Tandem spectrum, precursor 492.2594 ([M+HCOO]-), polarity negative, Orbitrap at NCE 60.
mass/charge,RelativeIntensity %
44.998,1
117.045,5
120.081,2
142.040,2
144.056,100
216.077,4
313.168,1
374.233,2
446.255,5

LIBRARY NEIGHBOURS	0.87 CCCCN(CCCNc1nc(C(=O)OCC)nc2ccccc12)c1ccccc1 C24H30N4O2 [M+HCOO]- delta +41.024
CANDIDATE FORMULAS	C18H34FN7O5 (+1.5 ppm), C29H37NOS (+3.6 ppm), C20H41Cl2F2N3O (+3.9 ppm), C17H38FN3O9 (+4.4 ppm), C26H33N5O2 (-5.0 ppm); 37 CHNOPSFCl formulas within 5 ppm
FORMULA	C26H33N5O2
SMILES	CCOC(=O)c1nc(NCCCN2CCN(c3cc(C)ccc3C)CC2)c2ccccc2n1
